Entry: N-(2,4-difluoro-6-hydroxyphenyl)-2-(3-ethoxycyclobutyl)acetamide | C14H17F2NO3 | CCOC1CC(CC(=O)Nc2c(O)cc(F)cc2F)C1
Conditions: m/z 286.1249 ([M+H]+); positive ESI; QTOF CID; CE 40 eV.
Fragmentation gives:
67.0549 | 4; 71.0497 | 10; 95.0497 | 2; 96.0250 | 5; 99.0808 | 2; 113.0604 | 3; 116.0313 | 55; 124.0198 | 7; 144.0261 | 100; 146.0414 | 4; 156.0261 | 9; 172.0212 | 5; 198.0733 | 7
